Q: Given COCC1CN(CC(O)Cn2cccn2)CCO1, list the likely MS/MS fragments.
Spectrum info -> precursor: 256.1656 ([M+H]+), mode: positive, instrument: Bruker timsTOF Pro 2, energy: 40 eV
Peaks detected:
+++, > 30 %: 125.0715 [C6H9N2O+]
++, 5–30 %: 188.1290 [C9H18NO3+], 144.1026 [C7H14NO2+], 112.0764 [C6H10NO+], 107.0609 [C6H7N2+], 99.0684 [C5H9NO+], 81.0456 [C4H5N2+], 69.0458 [C3H5N2+]
+, ≤ 5 %: 95.0609 [C5H7N2+], 84.0816 [C5H10N+], 80.0502 [C5H6N+]
